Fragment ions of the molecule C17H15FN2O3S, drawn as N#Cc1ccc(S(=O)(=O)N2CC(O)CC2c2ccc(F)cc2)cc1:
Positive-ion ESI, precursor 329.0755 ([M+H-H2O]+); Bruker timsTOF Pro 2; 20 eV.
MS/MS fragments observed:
178.068: 0.070
165.996: 0.370 C7H4NO2S+
163.079: 1.000 C10H10FN+
162.072: 0.467 C10H9FN+
147.061: 0.966 C10H8F+
127.055: 0.070
102.033: 0.165 C7H4N+
Ion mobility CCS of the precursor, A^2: 172.4
